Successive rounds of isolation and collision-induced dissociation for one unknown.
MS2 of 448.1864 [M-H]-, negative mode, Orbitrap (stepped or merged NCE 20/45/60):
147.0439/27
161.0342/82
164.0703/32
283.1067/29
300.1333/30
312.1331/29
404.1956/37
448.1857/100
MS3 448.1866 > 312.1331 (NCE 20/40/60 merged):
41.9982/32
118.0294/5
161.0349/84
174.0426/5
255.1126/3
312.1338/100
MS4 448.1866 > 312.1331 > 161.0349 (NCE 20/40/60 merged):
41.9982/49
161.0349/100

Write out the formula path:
C25H26N3O5- -(C8H8O2)-> C17H18N3O3- -(C9H13NO)-> C8H5N2O2-
Formula: C25H27N3O5
Smiles: O=C(NC(Cc1ccccc1)C(=O)O)C1CCC(Cn2c(=O)[nH]c3ccccc3c2=O)CC1
